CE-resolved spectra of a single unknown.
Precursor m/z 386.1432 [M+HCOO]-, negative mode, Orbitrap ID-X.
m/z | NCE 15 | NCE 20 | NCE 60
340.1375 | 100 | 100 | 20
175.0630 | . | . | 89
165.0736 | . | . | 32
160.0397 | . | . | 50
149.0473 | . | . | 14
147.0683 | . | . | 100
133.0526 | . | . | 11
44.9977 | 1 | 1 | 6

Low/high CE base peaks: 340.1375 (C20H22NO2S-) / 147.0683 (C9H9NO-).
{"fragments": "340.1375 C20H22NO2S-, 175.0630 C10H9NO2-, 165.0736 C10H13S-, 160.0397 C9H6NO2-, 149.0473 C8H7NO2-, 147.0683 C9H9NO-, 133.0526 C8H7NO-", "formula": "C20H23NO2S", "name": "N-(4-{[(4-tert-butylphenyl)sulfanyl]acetyl}phenyl)acetamide", "smiles": "CC(=O)Nc1ccc(C(=O)CSc2ccc(C(C)(C)C)cc2)cc1"}
